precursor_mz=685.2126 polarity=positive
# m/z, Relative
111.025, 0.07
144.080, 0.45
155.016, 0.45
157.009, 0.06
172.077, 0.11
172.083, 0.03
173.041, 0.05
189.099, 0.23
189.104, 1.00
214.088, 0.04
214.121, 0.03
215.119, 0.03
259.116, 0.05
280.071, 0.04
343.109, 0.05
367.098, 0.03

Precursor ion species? [2M+H]+. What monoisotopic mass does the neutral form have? 342.1038. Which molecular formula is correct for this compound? C18H18N2O3S. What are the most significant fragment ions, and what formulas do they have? 189.104 C11H13N2O+, 172.077 C11H10NO+, 155.016 C7H7O2S+, 144.080 C10H10N+, 111.025 C6H7S+. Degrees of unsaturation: 11. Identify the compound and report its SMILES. c1(C(CC(=O)O)NC(=O)Cc2c[nH]c3c(C)cccc23)cccs1. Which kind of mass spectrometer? Bruker timsTOF Pro 2. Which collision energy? 40 eV.
